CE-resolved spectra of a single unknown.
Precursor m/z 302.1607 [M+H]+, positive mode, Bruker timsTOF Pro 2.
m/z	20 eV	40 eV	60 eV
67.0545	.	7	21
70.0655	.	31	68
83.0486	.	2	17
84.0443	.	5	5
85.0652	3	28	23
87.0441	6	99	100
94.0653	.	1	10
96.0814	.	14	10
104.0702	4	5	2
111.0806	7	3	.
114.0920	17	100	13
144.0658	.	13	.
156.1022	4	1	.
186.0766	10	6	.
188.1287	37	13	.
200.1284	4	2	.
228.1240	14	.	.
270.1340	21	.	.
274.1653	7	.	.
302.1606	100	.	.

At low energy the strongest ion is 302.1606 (C14H24NO6+), but at high energy 87.0441 (C4H7O2+) outgrows it.
Which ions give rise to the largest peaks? 270.1340 C13H20NO5+; 228.1240 C11H18NO4+; 188.1287 C9H18NO3+; 186.0766 C8H12NO4+; 144.0658 C6H10NO3+; 114.0920 C6H12NO+; 96.0814 C6H10N+; 87.0441 C4H7O2+
What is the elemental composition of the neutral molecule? C14H23NO6
Putative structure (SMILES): COC(=O)CCN(CC1CCCO1)C(=O)C1COCCO1
